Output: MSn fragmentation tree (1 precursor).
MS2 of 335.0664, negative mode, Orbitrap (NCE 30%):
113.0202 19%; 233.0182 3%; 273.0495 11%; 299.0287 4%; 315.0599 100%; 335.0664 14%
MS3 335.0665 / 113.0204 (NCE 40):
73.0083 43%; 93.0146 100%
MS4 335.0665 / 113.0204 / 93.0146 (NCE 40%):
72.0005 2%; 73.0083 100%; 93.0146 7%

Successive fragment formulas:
C16H13F2N2O2S-, minus C10H10N2O2S gives C6H3F2-, minus FH gives C6H2F-
Adduct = [M-H]-
Formula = C16H14F2N2O2S
Smiles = CC1(C)CC(=O)c2sc(NC(=O)c3c(F)cccc3F)nc2C1
